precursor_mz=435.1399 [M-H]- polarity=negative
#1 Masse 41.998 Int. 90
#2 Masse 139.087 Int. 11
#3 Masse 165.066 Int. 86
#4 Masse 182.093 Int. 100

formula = C19H19F3N6O3
smiles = O=C(NCC1CCCC12NC(=O)NC2=O)Nc1ccn(-c2cccc(C(F)(F)F)c2)n1
instrument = Orbitrap ID-X
collision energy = NCE 60%
